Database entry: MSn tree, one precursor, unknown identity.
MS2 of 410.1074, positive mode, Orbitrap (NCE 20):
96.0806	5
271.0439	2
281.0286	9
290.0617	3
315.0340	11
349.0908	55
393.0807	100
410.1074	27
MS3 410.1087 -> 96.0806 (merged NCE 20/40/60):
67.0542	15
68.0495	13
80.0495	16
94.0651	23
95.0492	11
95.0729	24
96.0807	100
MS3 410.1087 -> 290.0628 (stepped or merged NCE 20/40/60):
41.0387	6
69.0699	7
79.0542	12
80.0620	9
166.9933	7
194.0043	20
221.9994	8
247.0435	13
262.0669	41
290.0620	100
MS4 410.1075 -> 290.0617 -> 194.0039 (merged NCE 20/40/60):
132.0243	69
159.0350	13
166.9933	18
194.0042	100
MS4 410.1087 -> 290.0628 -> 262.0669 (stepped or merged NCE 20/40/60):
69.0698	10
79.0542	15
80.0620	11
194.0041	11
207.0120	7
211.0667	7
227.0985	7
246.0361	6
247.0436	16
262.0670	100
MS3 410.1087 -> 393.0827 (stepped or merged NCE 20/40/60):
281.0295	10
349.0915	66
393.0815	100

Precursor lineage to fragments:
C19H19ClF2N3O3+ -(C13H9ClF2N2O3)-> C6H10N+
C19H19ClF2N3O3+ -(C4H9ClN2)-> C15H10F2NO3+ -(CO)-> C14H10F2NO2+
C19H19ClF2N3O3+ -(H3N)-> C19H16ClF2N2O3+
adduct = [M+H]+
formula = C19H18ClF2N3O3
smiles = NC1CN(c2c(F)cc3c(=O)c(C(=O)O)cn(C4CC4F)c3c2Cl)CC12CC2
name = Sitafloxacin
